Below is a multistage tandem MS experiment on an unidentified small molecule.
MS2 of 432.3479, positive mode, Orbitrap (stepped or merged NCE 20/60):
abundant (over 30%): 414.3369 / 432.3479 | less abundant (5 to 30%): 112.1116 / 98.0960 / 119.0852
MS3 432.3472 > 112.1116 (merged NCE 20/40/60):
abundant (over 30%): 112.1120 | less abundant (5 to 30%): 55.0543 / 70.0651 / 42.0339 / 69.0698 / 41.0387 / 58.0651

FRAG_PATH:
C27H46NO3+ -(C20H32O3)-> C7H14N+
Precursor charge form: [M+H]+
What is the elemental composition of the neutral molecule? C27H45NO3
Identify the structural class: Steroidal alkaloids
What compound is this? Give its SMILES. CC1CCC2N(C1)CC1C3CC4C(CC(O)C5CC(O)CCC54C)C3CCC1C2(C)O
Identified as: Peimine
Taxa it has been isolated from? Fritillaria thunbergii, Fritillaria cirrhosa, Fritillaria ebeiensis and others
